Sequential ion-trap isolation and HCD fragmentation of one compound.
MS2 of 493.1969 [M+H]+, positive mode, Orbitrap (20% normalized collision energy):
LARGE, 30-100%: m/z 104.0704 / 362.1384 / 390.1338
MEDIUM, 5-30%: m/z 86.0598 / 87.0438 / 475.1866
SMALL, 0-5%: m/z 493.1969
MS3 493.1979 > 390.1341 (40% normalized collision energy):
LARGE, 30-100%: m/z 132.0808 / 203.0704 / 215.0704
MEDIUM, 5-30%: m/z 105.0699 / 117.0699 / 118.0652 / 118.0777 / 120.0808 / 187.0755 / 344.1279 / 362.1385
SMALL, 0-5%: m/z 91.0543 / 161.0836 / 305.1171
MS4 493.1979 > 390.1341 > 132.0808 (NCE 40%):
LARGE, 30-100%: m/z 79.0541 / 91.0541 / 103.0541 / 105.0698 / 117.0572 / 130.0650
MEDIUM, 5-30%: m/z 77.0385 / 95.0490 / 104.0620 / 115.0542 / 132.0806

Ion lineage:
C27H29N2O7+ -(C4H9NO2)-> C23H20NO5+ -(C14H10O5)-> C9H10N+
Formula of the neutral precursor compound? C27H28N2O7. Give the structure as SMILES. O=C(O)CCCNC(=O)C(Cc1ccccc1)NC(=O)COc1ccc2c3c(c(=O)oc2c1)CCC3.
